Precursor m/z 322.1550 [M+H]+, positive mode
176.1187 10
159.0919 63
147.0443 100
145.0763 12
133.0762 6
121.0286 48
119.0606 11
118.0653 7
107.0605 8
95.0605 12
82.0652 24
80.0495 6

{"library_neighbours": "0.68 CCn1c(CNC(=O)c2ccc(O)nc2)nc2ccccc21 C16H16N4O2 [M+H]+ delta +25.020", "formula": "C19H19N3O2", "fragments": "159.0919 C10H11N2+, 147.0443 C9H7O2+, 145.0763 C9H9N2+, 121.0286 C7H5O2+, 82.0652 C5H8N+", "class": "Piperazines", "smiles": "O=C(C=CN1CC2CC1CN2c1ccccn1)c1ccccc1O", "instrument": "Orbitrap ID-X", "collision_energy": "NCE 60"}
